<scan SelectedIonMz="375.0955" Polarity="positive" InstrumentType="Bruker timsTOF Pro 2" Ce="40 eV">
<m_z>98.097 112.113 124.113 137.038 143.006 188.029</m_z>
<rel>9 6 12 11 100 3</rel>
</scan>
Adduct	[M+H]+
Neutral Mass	374.0867
Precursor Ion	C16H21ClFN2O3S+
Formula	C16H20ClFN2O3S
Rdbe	7
Smiles	c1ccc(Cl)c(CC(=O)N2CC(S(=O)(=O)NC3CCCC3)C2)c1F
